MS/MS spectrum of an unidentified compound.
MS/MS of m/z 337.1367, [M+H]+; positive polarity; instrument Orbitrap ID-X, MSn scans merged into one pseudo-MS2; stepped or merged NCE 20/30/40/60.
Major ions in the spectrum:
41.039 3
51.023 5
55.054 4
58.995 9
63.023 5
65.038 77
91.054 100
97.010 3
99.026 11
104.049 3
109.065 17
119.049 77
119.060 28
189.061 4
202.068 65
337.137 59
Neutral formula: C20H20N2OS
Which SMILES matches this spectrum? Cc1ccc(C(=O)NCCc2sc(-c3ccccc3)nc2C)cc1
